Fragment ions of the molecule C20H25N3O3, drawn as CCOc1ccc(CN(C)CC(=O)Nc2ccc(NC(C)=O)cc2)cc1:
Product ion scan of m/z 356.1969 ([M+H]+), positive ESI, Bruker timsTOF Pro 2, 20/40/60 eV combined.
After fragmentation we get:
> 30 %: 135.081,107.049. 5–30 %: 77.039. ≤ 5 %: 153.035.
Ion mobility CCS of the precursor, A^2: 193.2
